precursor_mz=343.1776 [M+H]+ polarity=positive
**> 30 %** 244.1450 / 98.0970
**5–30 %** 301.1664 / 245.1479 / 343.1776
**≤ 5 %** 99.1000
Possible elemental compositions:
C13H25F3N4OS (+0.6 ppm), C11H22N10OS (+1.3 ppm), C15H29ClF2N2S (-1.4 ppm), C18H22N4O3 (+3.3 ppm), C13H28F2N4S2 (-5.9 ppm); 47 CHNOPSFCl formulas within 10 ppm
So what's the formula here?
C18H22N4O3
State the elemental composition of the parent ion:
C18H23N4O3+
Contained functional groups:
amide, benzene ring
Structure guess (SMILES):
CC(=O)NCC(=O)N1CCCCCC1c1noc(-c2ccccc2)n1
Instrument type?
Bruker timsTOF Pro 2
Which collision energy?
20 eV
Collision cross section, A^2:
182.4
